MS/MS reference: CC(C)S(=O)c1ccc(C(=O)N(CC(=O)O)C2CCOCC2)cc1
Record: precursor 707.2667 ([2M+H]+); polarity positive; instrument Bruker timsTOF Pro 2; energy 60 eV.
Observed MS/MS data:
strong (>30%): 153.001
medium (5-30%): 83.049 137.006 154.997
weak (<5%): 114.092 160.098 228.033
CCS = 259.4
